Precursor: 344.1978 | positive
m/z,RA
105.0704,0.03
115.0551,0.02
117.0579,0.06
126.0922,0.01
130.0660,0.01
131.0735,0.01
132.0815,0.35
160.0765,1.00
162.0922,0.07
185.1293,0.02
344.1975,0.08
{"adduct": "[M+H]+", "formula": "C19H25N3O3", "rdbe": "9", "groups": "amide, pyridine, pyrrolidine", "smiles": "CNC(=O)C12CCOCC1CN(C(=O)c1ccc(C3CC3)nc1C)C2", "name": "(3aR,7aR)-2-(6-cyclopropyl-2-methylpyridine-3-carbonyl)-N-methyl-octahydropyrano[3,4-c]pyrrole-7a-carboxamide", "instrument": "Bruker timsTOF Pro 2", "collision_energy": "40 eV", "ccs": "187.4"}
